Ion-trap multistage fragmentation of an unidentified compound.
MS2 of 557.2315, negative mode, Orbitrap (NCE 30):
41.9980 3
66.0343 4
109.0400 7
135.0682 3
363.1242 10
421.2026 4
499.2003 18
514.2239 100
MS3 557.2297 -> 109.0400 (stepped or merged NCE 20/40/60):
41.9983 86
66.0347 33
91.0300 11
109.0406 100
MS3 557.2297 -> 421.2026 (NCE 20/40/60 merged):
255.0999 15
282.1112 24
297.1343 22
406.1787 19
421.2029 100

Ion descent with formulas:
C30H30FN6O4- -(C25H25FN4O3)-> C5H5N2O-
Q: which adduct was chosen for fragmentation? [M-H]-
Formula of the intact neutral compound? C30H31FN6O4
Structure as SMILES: COc1c(C)cc(NC(=O)c2nn(Cc3ccc(F)cc3)c3c2CN(C(=O)c2ccc[nH]2)CC3(C)C(N)=O)cc1C
